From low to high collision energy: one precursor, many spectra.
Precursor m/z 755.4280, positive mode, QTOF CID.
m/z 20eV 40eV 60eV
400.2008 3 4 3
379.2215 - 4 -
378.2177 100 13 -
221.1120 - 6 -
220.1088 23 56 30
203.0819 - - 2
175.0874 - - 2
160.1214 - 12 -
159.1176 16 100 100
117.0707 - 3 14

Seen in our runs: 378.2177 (C23H28N3O2+) tops the low-energy scan, 159.1176 (C12H15+) tops the high-energy scan.
{"adduct": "[2M+H]+", "fragments": "378.2177 C23H28N3O2+, 220.1088 C11H14N3O2+, 159.1176 C12H15+, 117.0707 C9H9+", "formula": "C23H27N3O2", "smiles": "CC1(C)CCc2ccccc2C1NC(=O)c1cccc(C(=O)N2CCCC2)n1"}
